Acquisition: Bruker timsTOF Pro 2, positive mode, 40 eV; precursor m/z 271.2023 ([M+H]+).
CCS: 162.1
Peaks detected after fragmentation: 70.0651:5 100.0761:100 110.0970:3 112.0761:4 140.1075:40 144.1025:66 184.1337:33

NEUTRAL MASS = 270.1943
FORMULA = C14H26N2O3
GROUPS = alcohol, tertiary amine, morpholine
SMILES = OC(CN1CCOCC1)CN1CCOC2(CCC2)C1
